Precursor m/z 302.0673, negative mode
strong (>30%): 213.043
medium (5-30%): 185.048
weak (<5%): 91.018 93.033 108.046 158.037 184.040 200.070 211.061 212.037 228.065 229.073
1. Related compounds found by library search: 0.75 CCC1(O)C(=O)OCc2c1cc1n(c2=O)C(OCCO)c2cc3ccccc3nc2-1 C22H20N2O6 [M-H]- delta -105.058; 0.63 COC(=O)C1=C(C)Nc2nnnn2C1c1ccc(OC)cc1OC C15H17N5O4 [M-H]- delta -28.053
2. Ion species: [M-H]-
3. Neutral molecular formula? C15H13NO6
4. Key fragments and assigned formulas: 228.065 C13H10NO3-, 213.043 C12H7NO3-, 212.037 C12H6NO3-, 91.018 C6H3O-
5. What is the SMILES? c1ccc(C(=O)NCc2cc(C(=O)O)c(C)o2)c2c1OCO2
6. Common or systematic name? 5-{[(1,3-dioxaindan-4-yl)formamido]methyl}-2-methylfuran-3-carboxylic acid
7. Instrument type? Bruker timsTOF Pro 2
8. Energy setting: 40 eV
9. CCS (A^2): 178.4
